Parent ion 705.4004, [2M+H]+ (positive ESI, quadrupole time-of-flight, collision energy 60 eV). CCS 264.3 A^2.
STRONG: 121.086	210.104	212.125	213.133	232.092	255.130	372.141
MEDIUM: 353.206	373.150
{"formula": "C19H26F2N2O2", "smiles": "c1(F)cccc(F)c1CC1CCN(C(=O)NC2CCC(O)CC2)CC1"}
